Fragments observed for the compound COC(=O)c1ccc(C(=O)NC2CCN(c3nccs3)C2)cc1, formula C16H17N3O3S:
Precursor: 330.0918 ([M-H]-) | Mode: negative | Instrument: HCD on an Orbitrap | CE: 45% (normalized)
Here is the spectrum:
121.0288: 100 C7H5O2-
99.0015: 26 C3H3N2S-
41.9980: 18 CNO-
218.0812: 16 C12H12NO3-
177.0547: 15 C10H9O3-
330.0905: 6 C16H16N3O3S-
97.9939: 5 C3H2N2S-
120.0210: 5
